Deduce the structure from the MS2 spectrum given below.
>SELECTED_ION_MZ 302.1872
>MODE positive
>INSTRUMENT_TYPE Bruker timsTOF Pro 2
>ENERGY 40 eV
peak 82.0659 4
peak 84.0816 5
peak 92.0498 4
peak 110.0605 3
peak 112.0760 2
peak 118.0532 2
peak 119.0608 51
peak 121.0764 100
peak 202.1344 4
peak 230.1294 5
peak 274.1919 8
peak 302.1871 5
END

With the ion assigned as [M+H]+, the free molecule has mass 302.1872 - 1.0073 = 301.1799.
With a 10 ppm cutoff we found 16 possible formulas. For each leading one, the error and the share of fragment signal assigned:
C10H23N9S +0.7 ppm, 83%
C14H24FN3O3 -0.8 ppm, 58%
C17H23N3O2 +3.0 ppm, 95%
C10H20FN9O +8.1 ppm, 91%
C12H21F2N7 -9.1 ppm, 83%
C17H23N3O2 accounts for the largest share of fragment intensity and is selected (+3.0 ppm, RDBE 8).
Product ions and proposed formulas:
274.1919 C16H24N3O+, loss of carbon monoxide (CO)
230.1294 C13H16N3O+, loss of C4H8O
202.1344 C12H16N3+, loss of C5H8O2
121.0764 C7H9N2+, loss of C10H15NO2
119.0608 C7H7N2+, loss of C10H17NO2
110.0605 C6H8NO+, loss of C11H16N2O
92.0498 C6H6N+, loss of C11H18N2O2
84.0816 C5H10N+, loss of C12H14N2O2; tetrahydropyridinium (piperidine type)
82.0659 C5H8N+, loss of C12H16N2O2
Each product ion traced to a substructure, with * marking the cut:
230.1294 *C1CCCN(C(=O)c2ccnc(C3CC3)n2)C1
121.0764 *c1ccnc(C2CC2)n1
119.0608 *c1ccnc(C2CC2)n1
110.0605 *C(=O)N1CCCC(*)C1
Correct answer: O=C(c1ccnc(C2CC2)n1)N1CCCC(OCC2CC2)C1 with formula C17H23N3O2
